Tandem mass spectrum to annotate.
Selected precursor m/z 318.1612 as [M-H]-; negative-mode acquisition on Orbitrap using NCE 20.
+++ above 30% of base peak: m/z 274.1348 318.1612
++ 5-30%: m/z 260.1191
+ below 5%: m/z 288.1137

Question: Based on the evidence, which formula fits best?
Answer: C20H21N3O
Question: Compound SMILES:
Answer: Cc1[nH]c2ccccc2c1Cc1nc2ccccc2n1CC(C)O
